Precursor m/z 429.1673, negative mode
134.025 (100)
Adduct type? [M+HCOO]-
What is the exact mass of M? 384.1685
Formulas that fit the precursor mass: C21H24N2O5 (+1.5 ppm), C14H22ClFN10 (-2.7 ppm), C16H24F4N2O4 (+4.9 ppm), C11H26Cl2N10O (+6.0 ppm), C17H28N4O2S2 (+9.7 ppm); 95 CHNOPSFCl formulas within 10 ppm
What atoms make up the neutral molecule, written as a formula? C21H24N2O5
What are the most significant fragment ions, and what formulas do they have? 134.025 C7H4NO2-
SMILES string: CC(NC(=O)CCCn1c(=O)oc2ccccc21)c1cc(OC)ccc1OC
MS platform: Bruker timsTOF Pro 2
Energy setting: 60 eV
Collision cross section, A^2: 199.1
